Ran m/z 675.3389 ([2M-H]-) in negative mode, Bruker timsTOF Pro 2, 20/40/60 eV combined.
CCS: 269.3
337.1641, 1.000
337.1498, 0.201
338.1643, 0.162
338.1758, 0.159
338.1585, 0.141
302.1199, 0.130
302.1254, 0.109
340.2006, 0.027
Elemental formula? C19H22N4O2.
